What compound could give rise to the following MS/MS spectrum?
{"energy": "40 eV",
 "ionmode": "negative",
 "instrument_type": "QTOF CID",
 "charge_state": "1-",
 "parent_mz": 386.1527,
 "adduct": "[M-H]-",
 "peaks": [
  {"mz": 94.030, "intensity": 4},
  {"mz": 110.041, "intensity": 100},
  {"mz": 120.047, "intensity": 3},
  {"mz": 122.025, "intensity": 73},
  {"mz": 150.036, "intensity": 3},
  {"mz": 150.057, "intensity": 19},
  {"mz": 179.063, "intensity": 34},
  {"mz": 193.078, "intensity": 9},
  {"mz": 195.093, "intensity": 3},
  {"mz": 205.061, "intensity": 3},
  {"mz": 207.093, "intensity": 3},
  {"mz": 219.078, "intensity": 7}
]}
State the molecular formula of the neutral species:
C20H22FN3O4
Can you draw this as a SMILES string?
CCN(CC(=O)Nc1ccc(F)cc1)CC(=O)Nc1ccc2c(c1)OCCO2
What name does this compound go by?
2-({[(2,3-dihydro-1,4-benzodioxin-6-yl)carbamoyl]methyl}(ethyl)amino)-N-(4-fluorophenyl)acetamide
